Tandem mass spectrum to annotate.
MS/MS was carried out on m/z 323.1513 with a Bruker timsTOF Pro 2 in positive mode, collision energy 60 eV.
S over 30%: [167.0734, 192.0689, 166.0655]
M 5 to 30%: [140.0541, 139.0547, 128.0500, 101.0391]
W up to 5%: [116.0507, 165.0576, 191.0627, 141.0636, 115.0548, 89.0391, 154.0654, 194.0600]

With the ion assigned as [M+H]+, the free molecule has mass 323.1513 - 1.0073 = 322.1440.
37 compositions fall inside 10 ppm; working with C18H18N4O2 (+3.3 ppm; RDBE 12).
Going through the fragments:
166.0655 C12H8N+, loss of C6H11N3O2
165.0576 C12H7N+, loss of C6H12N3O2
139.0547 C11H7+, loss of C7H12N4O2
128.0500 C9H6N+, loss of C9H13N3O2
Annotation: CC(C)(C)n1cc(C=Cc2cc(C(=O)O)c3ccccc3n2)nn1, C18H18N4O2
